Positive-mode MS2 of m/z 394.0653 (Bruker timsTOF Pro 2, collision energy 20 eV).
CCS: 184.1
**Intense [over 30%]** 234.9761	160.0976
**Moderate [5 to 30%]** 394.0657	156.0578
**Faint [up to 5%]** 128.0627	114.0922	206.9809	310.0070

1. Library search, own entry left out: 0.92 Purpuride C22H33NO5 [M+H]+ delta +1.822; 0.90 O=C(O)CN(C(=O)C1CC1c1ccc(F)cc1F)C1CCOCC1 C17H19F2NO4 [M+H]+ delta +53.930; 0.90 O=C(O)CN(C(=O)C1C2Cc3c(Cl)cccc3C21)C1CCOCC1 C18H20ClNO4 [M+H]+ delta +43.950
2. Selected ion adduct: [M+H]+
3. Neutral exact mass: 393.0576
4. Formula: C18H20BrNO4
5. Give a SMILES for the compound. O=C(O)CN(C(=O)C1C2Cc3c(Br)cccc3C21)C1CCOCC1
6. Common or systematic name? 2-(1-{5-bromo-1H,1aH,6H,6aH-cyclopropa[a]inden-1-yl}-N-(oxan-4-yl)formamido)acetic acid
